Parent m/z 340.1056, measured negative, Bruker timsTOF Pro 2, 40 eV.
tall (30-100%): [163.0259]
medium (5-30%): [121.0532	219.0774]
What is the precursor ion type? [M-H]-. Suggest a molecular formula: C16H15N5O4. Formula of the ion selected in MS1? C16H14N5O4-. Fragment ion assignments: 163.0259 C6H3N4O2-; 121.0532 C5H5N4-. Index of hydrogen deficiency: 12. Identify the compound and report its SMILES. COc1ccc(C)cc1NC(=O)Cn1c(-c2cnccn2)noc1=O. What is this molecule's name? N-(2-methoxy-5-methylphenyl)-2-[5-oxo-3-(pyrazin-2-yl)-4,5-dihydro-1,2,4-oxadiazol-4-yl]acetamide.
